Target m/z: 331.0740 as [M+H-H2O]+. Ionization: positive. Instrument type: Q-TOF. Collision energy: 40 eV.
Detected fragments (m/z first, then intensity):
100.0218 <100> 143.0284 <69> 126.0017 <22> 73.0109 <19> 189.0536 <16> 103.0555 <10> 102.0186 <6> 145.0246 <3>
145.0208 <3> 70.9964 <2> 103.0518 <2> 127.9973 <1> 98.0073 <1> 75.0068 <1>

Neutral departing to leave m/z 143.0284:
C11H8O3
What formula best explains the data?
C16H16N2O5S
Which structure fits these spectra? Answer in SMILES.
COCc1nc(C(=O)NC(C(=O)O)c2ccc3c(c2)CCO3)cs1
